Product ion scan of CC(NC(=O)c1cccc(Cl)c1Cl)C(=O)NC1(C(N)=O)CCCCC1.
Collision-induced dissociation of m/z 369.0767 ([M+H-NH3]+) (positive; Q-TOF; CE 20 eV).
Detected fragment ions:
81.0700 37 C6H9+
98.0970 999 C6H12N+
172.9547 68 C7H3Cl2O+
215.9983 413 C9H8Cl2NO+
243.9929 306 C10H8Cl2NO2+
CCS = 186.7
